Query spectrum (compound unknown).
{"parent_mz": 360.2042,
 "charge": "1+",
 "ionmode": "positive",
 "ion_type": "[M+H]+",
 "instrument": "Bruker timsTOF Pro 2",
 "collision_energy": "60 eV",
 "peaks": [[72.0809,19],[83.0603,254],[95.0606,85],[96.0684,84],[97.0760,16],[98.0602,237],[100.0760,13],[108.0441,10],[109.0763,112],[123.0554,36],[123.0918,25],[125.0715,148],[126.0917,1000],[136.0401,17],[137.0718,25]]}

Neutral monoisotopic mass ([M+H]+): 360.2042 - 1.0073 = 359.1969 Da
Of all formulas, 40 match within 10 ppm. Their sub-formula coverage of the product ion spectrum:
C15H26FN5O4 +0.1 ppm, 100%
C16H30N3O4P -1.3 ppm, 100%
C18H25N5O3 +3.3 ppm, 100%
Fragments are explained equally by C18H25N5O3 and C15H26FN5O4; identified formula C18H25N5O3 (+3.3 ppm, RDBE 9).
Product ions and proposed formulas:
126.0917 C7H12NO+, loss of C11H14N4O2
125.0715 C6H9N2O+, loss of C12H17N3O2
123.0554 C6H7N2O+, loss of C12H19N3O2
109.0763 C6H9N2+, loss of C12H17N3O3
98.0602 C5H8NO+, loss of C13H18N4O2
96.0684 C5H8N2+, loss of C13H18N3O3
95.0606 C5H7N2+, loss of C13H19N3O3
83.0603 C4H7N2+, loss of C14H19N3O3
Portions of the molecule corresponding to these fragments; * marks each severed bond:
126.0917 *CC1OCCN(CC)C1*
96.0684 *C(*)c1cncn1C
95.0606 *C(*)c1cncn1C
83.0603 *c1cncn1C
In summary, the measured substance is CCN1CCOC(CNC(=O)c2conc2C2CC2)C1c1cncn1C, of composition C18H25N5O3.
